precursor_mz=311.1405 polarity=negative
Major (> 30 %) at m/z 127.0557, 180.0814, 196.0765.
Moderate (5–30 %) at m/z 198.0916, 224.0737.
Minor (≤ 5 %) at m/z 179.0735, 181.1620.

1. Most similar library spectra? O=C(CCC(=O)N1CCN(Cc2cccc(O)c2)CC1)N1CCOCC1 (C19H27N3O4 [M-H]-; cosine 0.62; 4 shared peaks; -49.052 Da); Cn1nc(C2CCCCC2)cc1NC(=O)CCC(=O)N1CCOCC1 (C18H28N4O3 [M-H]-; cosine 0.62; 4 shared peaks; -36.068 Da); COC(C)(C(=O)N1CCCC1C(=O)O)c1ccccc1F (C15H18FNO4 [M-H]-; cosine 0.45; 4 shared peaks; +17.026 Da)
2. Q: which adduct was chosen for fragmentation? [M-H]-
3. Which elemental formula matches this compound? C18H20N2O3
4. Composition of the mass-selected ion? C18H19N2O3-
5. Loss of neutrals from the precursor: C4H9NO (morpholine) to 224.0737
6. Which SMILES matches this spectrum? CC(NC(=O)c1cccc2ccccc12)C(=O)N1CCOCC1
7. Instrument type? Bruker timsTOF Pro 2
8. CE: 40 eV
9. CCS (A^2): 175.8
